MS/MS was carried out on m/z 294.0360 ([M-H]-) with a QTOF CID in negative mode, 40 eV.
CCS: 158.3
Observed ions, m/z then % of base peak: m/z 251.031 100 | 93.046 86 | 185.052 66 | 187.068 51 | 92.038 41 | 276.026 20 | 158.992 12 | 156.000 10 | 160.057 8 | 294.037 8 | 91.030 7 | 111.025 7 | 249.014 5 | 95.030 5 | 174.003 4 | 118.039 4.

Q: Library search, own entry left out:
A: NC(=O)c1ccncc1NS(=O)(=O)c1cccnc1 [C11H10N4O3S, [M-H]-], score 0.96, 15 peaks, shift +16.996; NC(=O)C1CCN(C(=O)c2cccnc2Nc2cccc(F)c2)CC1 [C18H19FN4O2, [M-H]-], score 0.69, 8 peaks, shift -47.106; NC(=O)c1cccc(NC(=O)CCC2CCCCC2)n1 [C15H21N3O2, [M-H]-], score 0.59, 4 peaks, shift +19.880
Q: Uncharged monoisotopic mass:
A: 295.0427
Q: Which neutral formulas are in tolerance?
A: C13H14NO3PS (+0.3 ppm), C6H9F4N3O6 (+1.8 ppm), C12H10FN3O3S (+2.0 ppm), C10H15FNO4PS (-3.6 ppm), C9H9ClF3N5O (-5.1 ppm); 57 CHNOPSFCl formulas within 10 ppm
Q: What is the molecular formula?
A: C12H10FN3O3S
Q: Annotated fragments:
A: 276.026 C12H7FN3O2S-, 251.031 C11H8FN2O2S-, 249.014 C11H6FN2O2S-, 158.992 C6H4FO2S-, 156.000 C5H4N2O2S-, 93.046 C5H5N2-, 92.038 C5H4N2-, 91.030 C5H3N2-
Q: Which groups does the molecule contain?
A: amide, sulfonamide, benzene ring, pyridine, aryl fluoride
Q: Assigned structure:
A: NC(=O)c1ccncc1NS(=O)(=O)c1ccc(F)cc1
